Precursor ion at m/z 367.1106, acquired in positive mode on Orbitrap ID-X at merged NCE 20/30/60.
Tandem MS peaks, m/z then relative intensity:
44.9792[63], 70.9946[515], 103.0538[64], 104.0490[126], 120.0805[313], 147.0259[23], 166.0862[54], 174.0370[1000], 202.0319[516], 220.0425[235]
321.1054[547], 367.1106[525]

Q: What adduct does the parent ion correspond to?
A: [M+H]+
Q: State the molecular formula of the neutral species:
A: C20H18N2O3S
Q: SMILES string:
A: O=C(Cc1csc(-c2ccccc2)n1)NC(Cc1ccccc1)C(=O)O
